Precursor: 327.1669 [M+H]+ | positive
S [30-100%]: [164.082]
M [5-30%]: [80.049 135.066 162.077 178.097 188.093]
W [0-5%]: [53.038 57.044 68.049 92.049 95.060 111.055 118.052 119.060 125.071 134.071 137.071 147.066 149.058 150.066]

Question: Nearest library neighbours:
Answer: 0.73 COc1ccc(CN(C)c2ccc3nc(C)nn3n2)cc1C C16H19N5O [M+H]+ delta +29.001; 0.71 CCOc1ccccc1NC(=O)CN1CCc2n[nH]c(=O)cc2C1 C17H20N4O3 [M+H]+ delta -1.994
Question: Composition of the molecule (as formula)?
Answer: C15H18N8O
Question: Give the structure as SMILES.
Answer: Cc1nnc2ccc(N3CC(N(C)c4nccn(C)c4=O)C3)nn12
Question: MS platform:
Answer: Orbitrap ID-X
Question: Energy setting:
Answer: NCE 60
